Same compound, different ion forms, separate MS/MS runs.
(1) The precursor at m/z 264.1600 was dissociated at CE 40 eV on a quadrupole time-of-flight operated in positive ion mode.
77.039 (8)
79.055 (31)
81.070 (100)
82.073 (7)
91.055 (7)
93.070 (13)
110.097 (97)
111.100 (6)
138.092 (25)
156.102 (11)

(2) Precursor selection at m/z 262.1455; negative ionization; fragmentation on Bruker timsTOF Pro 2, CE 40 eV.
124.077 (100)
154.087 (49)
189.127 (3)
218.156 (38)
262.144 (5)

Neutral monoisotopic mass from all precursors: 263.1527 from 264.1600 as [M+H]+; 263.1528 from 262.1455 as [M-H]-.
Question: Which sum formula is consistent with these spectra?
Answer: C15H21NO3
Question: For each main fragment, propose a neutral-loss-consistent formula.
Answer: from the [M-H]- precursor, 218.156 C14H20NO-, 154.087 C8H12NO2-, 124.077 C7H10NO-
Question: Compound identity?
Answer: (3aRS,6aRS)-2-[(1R,3r,5S)-bicyclo[3.1.0]hexane-3-carbonyl]-octahydrocyclopenta[c]pyrrole-3a-carboxylic acid
Question: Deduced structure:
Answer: O=C(C1CC2CC2C1)N1CC2CCCC2(C(=O)O)C1
